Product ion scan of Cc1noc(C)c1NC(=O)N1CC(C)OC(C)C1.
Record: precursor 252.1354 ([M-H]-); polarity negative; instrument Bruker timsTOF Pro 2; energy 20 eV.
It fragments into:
98.0253,10 = C4H4NO2-; 110.0486,13 = C5H6N2O-; 111.0560,10 = C5H7N2O-; 114.0917,24 = C6H12NO-
138.0429,7 = C6H6N2O2-; 156.1028,2; 167.0826,7 = C8H11N2O2-; 208.1457,15 = C11H18N3O-
210.1240,3 = C10H16N3O2-; 211.1082,6 = C10H15N2O3-; 252.1356,100 = C12H18N3O3-
CCS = 165.8
